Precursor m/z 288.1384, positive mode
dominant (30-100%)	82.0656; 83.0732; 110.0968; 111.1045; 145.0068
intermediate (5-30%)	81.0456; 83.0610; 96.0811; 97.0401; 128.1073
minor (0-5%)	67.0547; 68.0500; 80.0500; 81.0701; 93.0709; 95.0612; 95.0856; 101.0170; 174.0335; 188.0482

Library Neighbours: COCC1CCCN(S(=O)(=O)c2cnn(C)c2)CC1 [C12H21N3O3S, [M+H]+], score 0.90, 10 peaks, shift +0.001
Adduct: [M+H]+
Neutral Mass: 287.1304
Candidate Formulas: C12H18F5NO (+0.9 ppm), C12H21N3O3S (+2.7 ppm), C11H23ClFNO4 (+4.0 ppm), C7H22ClN7OS (+5.6 ppm), C7H19F2N7OS (-10.0 ppm); 26 CHNOPSFCl formulas within 10 ppm
Formula: C12H21N3O3S
Smiles: COCC1CCCN(S(=O)(=O)c2ccnn2C)CC1
Name: 4-(methoxymethyl)-1-[(1-methyl-1H-pyrazol-5-yl)sulfonyl]azepane
Instrument: Bruker timsTOF Pro 2
Collision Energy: 40 eV
Ccs: 166.8
